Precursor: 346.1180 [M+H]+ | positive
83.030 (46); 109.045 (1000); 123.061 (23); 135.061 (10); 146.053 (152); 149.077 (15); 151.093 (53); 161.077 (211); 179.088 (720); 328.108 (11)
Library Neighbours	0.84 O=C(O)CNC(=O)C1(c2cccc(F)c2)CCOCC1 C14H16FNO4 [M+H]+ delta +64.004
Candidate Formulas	C11H25FN3O2PS2 (-0.8 ppm), C15H15F4N3O2 (+2.0 ppm), C15H18F3N3OS (-4.5 ppm), C17H25Cl2NS (+6.5 ppm), C12H20ClN7OS (-9.1 ppm); 79 CHNOPSFCl formulas within 10 ppm
Formula	C15H15F4N3O2
Name	4-(3-fluorophenyl)-3-methyl-N-{[3-(trifluoromethyl)-1,2,4-oxadiazol-5-yl]methyl}butanamide
Smiles	CC(CC(=O)NCc1nc(C(F)(F)F)no1)Cc1cccc(F)c1
Instrument	Bruker timsTOF Pro 2
Collision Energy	stepped 20/40/60 eV
Ccs	170.1
